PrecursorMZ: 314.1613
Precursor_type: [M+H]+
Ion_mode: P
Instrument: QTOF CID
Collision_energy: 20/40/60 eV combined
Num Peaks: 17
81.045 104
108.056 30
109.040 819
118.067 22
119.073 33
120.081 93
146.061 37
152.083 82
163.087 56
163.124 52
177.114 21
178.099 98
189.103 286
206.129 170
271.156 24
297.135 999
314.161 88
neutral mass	313.1539
precursor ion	C16H20N5O2+
fragments	297.135 C16H17N4O2+, 189.103 C11H13N2O+, 109.040 C5H5N2O+
formula	C16H19N5O2
groups	amide, aniline nitrogen, benzene ring, piperazine, imidazole
smiles	c1(N2CCN(C(=O)c3c[nH]c(C)n3)CC2)ccc(C(N)=O)cc1
